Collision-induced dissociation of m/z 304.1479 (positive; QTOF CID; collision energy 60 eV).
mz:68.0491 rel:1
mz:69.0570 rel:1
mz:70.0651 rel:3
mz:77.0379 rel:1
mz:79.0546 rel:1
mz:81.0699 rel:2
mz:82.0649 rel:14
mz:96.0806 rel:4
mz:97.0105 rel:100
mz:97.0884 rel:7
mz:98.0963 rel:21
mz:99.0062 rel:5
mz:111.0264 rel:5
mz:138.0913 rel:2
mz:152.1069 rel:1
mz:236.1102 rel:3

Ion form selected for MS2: [M+H]+
Mass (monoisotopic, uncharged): 303.1405
Which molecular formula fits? C16H21N3OS
Which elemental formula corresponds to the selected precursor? C16H22N3OS+
Structure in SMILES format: O=C(CCc1ccsc1)N1CCCCC1Cn1cccn1
